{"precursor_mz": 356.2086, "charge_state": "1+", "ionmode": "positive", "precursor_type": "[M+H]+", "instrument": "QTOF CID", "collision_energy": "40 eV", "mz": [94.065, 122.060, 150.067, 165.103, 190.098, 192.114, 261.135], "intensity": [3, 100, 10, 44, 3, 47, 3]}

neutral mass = 355.2008
candidate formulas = C19H25N5O2 (+1.4 ppm), C17H30N3O3P (-3.3 ppm), C12H30N5O5P (+8.1 ppm), C16H26F5N3 (-9.5 ppm); 34 CHNOPSFCl formulas within 10 ppm
formula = C19H25N5O2
smiles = n1(C)c(C)ccc1C(=O)N1CCOC(c2ccnc(N3CCCC3)n2)C1
